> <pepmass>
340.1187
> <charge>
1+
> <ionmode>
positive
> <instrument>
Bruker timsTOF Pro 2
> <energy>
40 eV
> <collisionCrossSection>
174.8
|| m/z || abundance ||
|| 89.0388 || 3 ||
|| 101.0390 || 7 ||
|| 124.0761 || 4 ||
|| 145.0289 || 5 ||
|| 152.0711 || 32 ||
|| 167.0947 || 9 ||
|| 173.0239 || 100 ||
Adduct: [M+H]+
Precursor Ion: C19H18NO5+
Fragments: 173.0239 C10H5O3+; 167.0947 C9H13NO2+; 152.0711 C8H10NO2+; 145.0289 C9H5O2+; 124.0761 C7H10NO+; 101.0390 C8H5+; 89.0388 C7H5+
Formula: C19H17NO5
Groups: amide; methoxy; benzene ring
Smiles: COc1ccc(N(C)C(=O)c2cc3ccccc3oc2=O)cc1OC
